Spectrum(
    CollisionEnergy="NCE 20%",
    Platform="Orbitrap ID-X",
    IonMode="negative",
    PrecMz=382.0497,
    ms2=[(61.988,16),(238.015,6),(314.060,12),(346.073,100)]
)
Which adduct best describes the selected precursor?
[M+Cl]-
Best-fit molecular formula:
C15H16F3NO3S
Suggested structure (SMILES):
CC(Cc1ccco1)NS(=O)(=O)Cc1ccc(C(F)(F)F)cc1
